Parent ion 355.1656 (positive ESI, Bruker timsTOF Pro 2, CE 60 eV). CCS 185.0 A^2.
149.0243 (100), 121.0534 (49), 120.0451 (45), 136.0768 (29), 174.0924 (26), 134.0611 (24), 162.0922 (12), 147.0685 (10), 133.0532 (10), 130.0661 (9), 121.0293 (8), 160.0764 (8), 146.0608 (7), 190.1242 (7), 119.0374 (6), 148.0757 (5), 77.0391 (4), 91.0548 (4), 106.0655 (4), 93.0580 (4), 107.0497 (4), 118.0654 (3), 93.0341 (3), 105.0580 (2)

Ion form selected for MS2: [M+H]+
Q: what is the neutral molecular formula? C20H22N2O4
Peak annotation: 174.0924 C11H12NO+; 162.0922 C10H12NO+; 149.0243 C8H5O3+; 147.0685 C9H9NO+; 136.0768 C8H10NO+; 134.0611 C8H8NO+; 121.0534 C7H7NO+; 120.0451 C7H6NO+
Structural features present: amide, methoxy, aniline nitrogen, benzene ring, piperidine
What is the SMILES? c1cc2c(c(C(=O)NC3CCN(c4ccccc4OC)CC3)c1)OCO2
